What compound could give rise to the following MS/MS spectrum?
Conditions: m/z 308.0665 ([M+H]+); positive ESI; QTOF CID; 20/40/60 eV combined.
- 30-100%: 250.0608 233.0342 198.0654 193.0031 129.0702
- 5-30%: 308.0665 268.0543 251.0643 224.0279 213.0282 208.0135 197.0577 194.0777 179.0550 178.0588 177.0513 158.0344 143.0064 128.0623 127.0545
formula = C13H13ClF3NO2
groups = amide, alcohol, benzene ring, trifluoromethyl, aryl chloride
smiles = O=C(CO)NCC1(c2cc(C(F)(F)F)ccc2Cl)CC1
